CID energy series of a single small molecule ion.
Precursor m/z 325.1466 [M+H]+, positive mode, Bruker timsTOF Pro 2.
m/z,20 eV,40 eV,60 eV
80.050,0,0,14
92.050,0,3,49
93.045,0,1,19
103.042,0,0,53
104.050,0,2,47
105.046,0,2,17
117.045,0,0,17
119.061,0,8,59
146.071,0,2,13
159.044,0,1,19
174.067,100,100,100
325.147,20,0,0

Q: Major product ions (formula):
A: 174.067 C9H8N3O+; 159.044 C8H5N3O+; 146.071 C8H8N3+; 117.045 C7H5N2+
Q: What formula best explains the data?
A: C18H17FN4O
Q: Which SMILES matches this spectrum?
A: Cn1ncc(C(=O)N2CC(c3ccccc3F)C2)c1-n1cccc1
